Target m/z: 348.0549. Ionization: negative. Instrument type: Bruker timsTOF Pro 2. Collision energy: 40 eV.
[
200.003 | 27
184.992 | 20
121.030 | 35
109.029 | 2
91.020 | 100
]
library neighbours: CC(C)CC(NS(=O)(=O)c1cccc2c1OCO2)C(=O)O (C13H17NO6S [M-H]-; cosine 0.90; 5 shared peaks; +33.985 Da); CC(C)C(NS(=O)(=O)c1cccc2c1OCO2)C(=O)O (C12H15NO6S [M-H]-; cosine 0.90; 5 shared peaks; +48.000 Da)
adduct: [M-H]-
formula: C16H15NO6S
fragments: 200.003 C7H6NO4S-; 184.992 C7H5O4S-; 121.030 C7H5O2-; 91.020 C6H3O-
name: (2R)-2-(1,3-dioxaindane-4-sulfonamido)-3-phenylpropanoic acid
smiles: O=C(O)C(Cc1ccccc1)NS(=O)(=O)c1cccc2c1OCO2
